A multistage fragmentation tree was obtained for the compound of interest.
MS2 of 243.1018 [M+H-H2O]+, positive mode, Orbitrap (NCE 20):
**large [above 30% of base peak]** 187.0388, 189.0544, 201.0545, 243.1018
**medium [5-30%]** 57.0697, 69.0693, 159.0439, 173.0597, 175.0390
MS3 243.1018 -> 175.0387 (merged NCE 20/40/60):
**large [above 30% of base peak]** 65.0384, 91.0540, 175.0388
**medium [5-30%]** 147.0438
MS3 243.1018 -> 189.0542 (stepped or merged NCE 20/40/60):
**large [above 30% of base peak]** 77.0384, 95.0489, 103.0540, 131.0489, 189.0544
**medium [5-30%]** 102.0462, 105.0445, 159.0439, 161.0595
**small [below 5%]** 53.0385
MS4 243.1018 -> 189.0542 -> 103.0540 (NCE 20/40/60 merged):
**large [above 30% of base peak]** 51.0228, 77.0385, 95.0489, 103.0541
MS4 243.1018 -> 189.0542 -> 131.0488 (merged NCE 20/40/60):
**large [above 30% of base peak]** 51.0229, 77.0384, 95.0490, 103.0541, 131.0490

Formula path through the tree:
C15H15O3+ -(C5H8)-> C10H7O3+
C15H15O3+ -(C4H6)-> C11H9O3+ -(C3H2O3)-> C8H7+
C15H15O3+ -(C4H6)-> C11H9O3+ -(C2H2O2)-> C9H7O+
{"formula": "C15H16O4", "np_class": "Shikimates and Phenylpropanoids / Coumarins", "name": "Meranzin", "smiles": "COc1ccc2ccc(=O)oc2c1CC1OC1(C)C"}
